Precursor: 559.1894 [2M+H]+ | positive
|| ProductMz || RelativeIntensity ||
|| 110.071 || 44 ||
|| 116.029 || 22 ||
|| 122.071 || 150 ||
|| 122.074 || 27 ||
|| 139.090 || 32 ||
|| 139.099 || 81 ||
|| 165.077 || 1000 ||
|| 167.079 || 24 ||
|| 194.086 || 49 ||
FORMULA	C10H13N7OS
SMILES	Cc1nnc(NC(=O)NCc2nnc3n2CCC3)s1
NAME	3-(5-methyl-1,3,4-thiadiazol-2-yl)-1-({5H,6H,7H-pyrrolo[2,1-c][1,2,4]triazol-3-yl}methyl)urea
INSTRUMENT	Bruker timsTOF Pro 2
COLLISION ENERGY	60 eV
CCS	226.6
